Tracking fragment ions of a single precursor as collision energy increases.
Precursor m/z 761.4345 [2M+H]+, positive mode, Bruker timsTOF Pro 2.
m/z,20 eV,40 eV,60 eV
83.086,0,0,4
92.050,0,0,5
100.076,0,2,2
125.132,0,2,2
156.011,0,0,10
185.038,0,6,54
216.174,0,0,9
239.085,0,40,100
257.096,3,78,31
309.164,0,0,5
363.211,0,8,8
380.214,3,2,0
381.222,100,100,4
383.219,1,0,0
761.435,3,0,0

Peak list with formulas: 156.011 C6H6NO2S+
Suggest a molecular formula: C20H32N2O3S
Please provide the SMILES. CC(C)C1CCCC(Nc2cccc(S(=O)(=O)N3CCC(O)CC3)c2)C1
